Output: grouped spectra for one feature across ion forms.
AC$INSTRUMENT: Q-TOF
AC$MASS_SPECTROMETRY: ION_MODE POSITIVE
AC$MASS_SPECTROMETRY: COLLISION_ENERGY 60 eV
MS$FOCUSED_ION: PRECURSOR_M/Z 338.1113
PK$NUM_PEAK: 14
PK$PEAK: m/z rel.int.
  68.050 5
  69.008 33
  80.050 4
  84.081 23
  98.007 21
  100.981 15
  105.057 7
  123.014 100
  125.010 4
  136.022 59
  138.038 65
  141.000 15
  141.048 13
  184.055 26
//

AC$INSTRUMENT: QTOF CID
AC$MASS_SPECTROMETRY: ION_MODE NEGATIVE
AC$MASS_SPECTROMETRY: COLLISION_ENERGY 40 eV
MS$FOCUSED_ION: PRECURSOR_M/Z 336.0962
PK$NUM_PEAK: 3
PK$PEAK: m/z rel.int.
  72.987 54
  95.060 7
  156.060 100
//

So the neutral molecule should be 337.1040 from 338.1113 as [M+H]+, 337.1035 from 336.0962 as [M-H]-.
Q: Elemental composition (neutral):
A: C14H19N5OS2
Q: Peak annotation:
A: from the [M-H]- precursor, 156.060 C6H10N3S-; 95.060 C5H7N2-
Q: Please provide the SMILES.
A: CCCCc1nnc(NC(=O)NC(c2nccs2)C2CC2)s1
Q: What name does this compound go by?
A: 3-(5-butyl-1,3,4-thiadiazol-2-yl)-1-[cyclopropyl(1,3-thiazol-2-yl)methyl]urea
